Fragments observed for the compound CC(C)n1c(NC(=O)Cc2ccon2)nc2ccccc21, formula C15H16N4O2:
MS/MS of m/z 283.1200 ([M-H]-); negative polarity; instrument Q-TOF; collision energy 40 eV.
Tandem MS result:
68.014 = 52
82.029 = 21
131.049 = 140
132.056 = 999
